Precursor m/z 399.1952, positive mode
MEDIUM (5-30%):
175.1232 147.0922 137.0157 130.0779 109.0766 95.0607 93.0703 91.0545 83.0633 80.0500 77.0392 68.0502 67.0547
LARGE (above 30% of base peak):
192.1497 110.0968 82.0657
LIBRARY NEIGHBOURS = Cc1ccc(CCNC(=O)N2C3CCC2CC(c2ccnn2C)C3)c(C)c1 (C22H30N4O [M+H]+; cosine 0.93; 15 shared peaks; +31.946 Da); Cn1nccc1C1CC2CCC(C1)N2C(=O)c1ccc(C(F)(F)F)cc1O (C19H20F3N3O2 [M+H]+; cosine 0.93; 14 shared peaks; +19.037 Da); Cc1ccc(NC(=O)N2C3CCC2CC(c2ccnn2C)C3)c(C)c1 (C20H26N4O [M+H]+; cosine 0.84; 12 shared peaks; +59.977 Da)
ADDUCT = [M+H]+
FORMULA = C22H27ClN4O
DIAGNOSTIC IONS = 77.0392 = phenyl
SMILES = Cn1nccc1C1CC2CCC(C1)N2C(=O)NCC1(c2ccc(Cl)cc2)CC1
INSTRUMENT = Bruker timsTOF Pro 2
COLLISION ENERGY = 60 eV
CCS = 188.0
